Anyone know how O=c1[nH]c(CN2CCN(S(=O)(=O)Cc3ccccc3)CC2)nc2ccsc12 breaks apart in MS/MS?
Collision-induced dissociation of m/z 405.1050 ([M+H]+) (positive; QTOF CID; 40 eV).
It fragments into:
strong (>30%): 91.055
medium (5-30%): 99.092 189.139
weak (<5%): 70.066 84.068 85.076 97.076 146.097 166.019 167.027 208.054 249.081 253.101
Collision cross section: 190.3
